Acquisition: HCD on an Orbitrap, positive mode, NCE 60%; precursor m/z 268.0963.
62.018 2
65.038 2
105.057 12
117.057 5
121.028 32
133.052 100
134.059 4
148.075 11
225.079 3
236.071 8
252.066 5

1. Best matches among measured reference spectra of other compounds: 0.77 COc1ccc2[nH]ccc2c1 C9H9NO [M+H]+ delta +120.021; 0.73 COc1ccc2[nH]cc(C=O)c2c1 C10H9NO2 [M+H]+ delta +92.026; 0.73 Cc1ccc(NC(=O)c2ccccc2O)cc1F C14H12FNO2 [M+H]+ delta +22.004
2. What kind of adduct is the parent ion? [M+H]+
3. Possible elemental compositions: C11H14ClN5O (+1.3 ppm), C16H13NO3 (-1.9 ppm), C8H15ClFN5O2 (-3.0 ppm); 13 CHNOPSFCl formulas within 5 ppm
4. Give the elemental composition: C16H13NO3
5. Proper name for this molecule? 2-(2-amino-3-methoxyphenyl)-4H-1-benzopyran-4-one
6. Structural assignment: COc1cccc(-c2cc(=O)c3ccccc3o2)c1N
7. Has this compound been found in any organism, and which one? Pestalotiopsis neglecta
